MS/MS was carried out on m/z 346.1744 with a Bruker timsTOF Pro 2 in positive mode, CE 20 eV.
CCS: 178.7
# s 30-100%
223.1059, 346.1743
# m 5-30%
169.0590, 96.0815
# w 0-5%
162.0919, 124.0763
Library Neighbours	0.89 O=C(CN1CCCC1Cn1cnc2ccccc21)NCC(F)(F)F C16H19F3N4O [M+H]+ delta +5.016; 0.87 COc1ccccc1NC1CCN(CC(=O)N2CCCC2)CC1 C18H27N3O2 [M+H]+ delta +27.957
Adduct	[M+H]+
Formula	C16H22F3N3O2
Rdbe	6
Groups	amide, methoxy, tertiary amine, aniline nitrogen, benzene ring, piperidine, trifluoromethyl
Smiles	COc1cccc(NC2CCN(CC(=O)NCC(F)(F)F)CC2)c1
